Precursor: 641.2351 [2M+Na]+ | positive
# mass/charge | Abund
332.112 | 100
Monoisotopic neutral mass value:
309.1226
Assigned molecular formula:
C16H15N5O2
Fragment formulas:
332.112 C16H15N5NaO2+
MS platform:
Bruker timsTOF Pro 2
Collision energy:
40 eV
Collision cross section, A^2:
236.0
